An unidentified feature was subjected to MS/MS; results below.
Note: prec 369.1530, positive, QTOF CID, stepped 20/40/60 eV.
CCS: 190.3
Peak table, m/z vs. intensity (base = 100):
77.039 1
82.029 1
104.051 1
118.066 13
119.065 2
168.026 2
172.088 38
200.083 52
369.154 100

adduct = [M+H]+
formula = C20H18F2N4O
rdbe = 13
smiles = Cn1c(CC(=O)N2CCCc3cc(F)c(F)cc32)nnc1-c1ccccc1
